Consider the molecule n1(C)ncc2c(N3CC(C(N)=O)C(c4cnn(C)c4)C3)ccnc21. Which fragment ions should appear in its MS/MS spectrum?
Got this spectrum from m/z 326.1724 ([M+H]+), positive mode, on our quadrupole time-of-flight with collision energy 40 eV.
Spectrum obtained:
s (> 30 %): [161.083 [C8H9N4+], 326.173 [C16H20N7O+]]
m (5–30 %): [133.069, 149.079, 255.136 [C13H15N6+], 281.152 [C15H17N6+]]
w (≤ 5 %): [95.061 [C5H7N2+], 121.077 [C7H9N2+], 135.092 [C8H11N2+], 173.083 [C9H9N4+]]
Collision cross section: 180.6
